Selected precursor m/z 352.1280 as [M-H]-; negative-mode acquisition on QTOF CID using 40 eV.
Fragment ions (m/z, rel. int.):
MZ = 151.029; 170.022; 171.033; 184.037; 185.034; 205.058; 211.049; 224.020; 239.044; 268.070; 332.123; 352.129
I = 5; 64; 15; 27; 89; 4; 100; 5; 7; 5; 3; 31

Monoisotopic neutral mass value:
353.1351
Fragment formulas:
239.044 C11H6F3N2O-, 211.049 C10H6F3N2-, 185.034 C8H4F3N2-, 184.037 C9H5F3N-, 170.022 C8H3F3N-
From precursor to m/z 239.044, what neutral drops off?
C6H11NO
Formula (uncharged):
C17H18F3N3O2
double_bond_equivalents:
9
What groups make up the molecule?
lactam, aniline nitrogen, nitrile, benzene ring, trifluoromethyl
SMILES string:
N#Cc1ccc(NC2CCN(C3CCOCC3)C2=O)cc1C(F)(F)F
